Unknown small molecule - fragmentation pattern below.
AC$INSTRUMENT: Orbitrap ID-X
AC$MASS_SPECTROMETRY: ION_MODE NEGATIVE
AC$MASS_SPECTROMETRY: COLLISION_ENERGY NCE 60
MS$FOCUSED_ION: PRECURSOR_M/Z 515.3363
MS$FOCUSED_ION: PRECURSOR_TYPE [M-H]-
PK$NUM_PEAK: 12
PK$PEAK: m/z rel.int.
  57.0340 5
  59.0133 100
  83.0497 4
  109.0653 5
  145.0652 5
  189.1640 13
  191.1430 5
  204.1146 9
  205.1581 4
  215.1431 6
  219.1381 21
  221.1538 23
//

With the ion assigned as [M-H]-, the free molecule has mass 515.3363 + 1.0073 = 516.3436.
5 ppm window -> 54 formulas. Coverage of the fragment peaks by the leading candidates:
C24H45FN6O5 +0.1 ppm, 100%
C32H49FO2S -0.3 ppm, 100%
C29H47F3O4 +1.8 ppm, 100%
C27H44N6O4 +2.3 ppm, 100%
C31H48O6 -2.9 ppm, 100%
Parsimony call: C31H48O6 (-2.9 ppm, RDBE 8) beats C29H47F3O4, which covers the fragments equally but needs more heteroatom kinds.
Peak-by-peak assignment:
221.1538 C14H21O2-, loss of C17H26O4
219.1381 C14H19O2-, loss of C17H28O4
215.1431 C15H19O-, loss of C16H28O5
204.1146 C13H16O2-, loss of C18H31O4
191.1430 C13H19O-, loss of C18H28O5
189.1640 C14H21-, loss of C17H26O6
145.0652 C10H9O-, loss of C21H38O5
59.0133 C2H3O2-, loss of C29H44O4; acetate or sugar cross-ring ion
57.0340 C3H5O-, loss of C28H42O5
Fragment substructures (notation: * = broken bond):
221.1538 *C(O)C1C(*)(C)CCC2C(C)C(O)CCC21C
191.1430 *C1C(*)(C)CCC2C(C)C(O)CCC21C
59.0133 *OC(C)=O
Assigned: fusidic acid / C31H48O6 / CC(=O)OC1CC2(C)C(CC(O)C3C4(C)CCC(O)C(C)C4CCC32C)C1=C(CCC=C(C)C)C(=O)O
What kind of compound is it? Lipids and lipid-like molecules > Steroids and steroid derivatives > Steroid esters
